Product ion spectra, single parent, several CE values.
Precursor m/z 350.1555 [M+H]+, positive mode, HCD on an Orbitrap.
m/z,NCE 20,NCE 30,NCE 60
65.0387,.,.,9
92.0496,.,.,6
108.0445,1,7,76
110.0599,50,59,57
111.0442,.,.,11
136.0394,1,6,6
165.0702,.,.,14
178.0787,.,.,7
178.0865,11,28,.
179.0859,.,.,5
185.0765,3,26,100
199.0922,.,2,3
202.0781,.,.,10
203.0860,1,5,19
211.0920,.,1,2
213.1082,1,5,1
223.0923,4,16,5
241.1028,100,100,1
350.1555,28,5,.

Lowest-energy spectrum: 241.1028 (C16H14FO+) on top. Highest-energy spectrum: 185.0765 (C13H10F+) on top.
Formula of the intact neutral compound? C22H20FNO2. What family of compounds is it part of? Benzenoids > Benzene and substituted derivatives > Biphenyls and derivatives. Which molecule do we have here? CMPD1. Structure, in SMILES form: O=C(CCCc1ccc(-c2ccccc2F)cc1)Nc1ccc(O)cc1.
